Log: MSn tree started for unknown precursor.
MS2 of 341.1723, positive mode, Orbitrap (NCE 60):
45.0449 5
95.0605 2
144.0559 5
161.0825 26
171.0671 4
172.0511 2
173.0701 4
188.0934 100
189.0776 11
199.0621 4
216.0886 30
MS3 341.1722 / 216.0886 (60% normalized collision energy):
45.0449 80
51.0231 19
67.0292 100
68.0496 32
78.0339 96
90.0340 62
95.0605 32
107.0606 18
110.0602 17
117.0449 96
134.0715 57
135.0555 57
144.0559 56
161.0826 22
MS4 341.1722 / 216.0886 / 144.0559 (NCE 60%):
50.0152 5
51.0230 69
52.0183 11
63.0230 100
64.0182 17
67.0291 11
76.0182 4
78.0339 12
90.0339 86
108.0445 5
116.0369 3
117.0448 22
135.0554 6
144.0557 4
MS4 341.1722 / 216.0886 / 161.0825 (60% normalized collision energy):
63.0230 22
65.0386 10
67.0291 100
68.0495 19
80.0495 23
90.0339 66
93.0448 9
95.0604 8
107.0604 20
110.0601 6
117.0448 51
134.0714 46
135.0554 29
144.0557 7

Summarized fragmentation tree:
C17H21N6O2+, minus C7H11NO gives C10H10N5O+, minus C2H4N2O gives C8H6N3+
C17H21N6O2+, minus C7H11NO gives C10H10N5O+, minus C2HNO gives C8H9N4+
Question: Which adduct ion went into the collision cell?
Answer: [M+H]+
Question: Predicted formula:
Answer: C17H20N6O2
Question: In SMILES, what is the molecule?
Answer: Cc1cc(Nc2cc(N)ncn2)c(=O)n2c1C(=O)NC21CCCCC1
Question: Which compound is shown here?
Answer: Tomivosertib
